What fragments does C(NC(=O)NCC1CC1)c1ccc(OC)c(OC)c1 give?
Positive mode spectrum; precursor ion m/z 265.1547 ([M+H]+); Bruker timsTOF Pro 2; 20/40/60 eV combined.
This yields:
- low abundance (≤ 5 %): 79.054 80.062 89.038 90.047 106.041
- less abundant (5–30 %): 77.038 91.054 105.034 107.049 135.044 136.052
- abundant (> 30 %): 151.075
